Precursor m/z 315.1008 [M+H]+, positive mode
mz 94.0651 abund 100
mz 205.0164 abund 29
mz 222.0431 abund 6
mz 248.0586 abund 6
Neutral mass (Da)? 314.0934
Top-ranked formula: C16H15ClN4O
Can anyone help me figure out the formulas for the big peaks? 248.0586 C12H11ClN3O+; 222.0431 C10H9ClN3O+; 205.0164 C10H6ClN2O+; 94.0651 C6H8N+
What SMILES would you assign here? CC(NC(=O)c1cn[nH]c1-c1cccc(Cl)c1)c1ccc[nH]1
MS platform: Orbitrap ID-X
Energy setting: 15% (normalized)
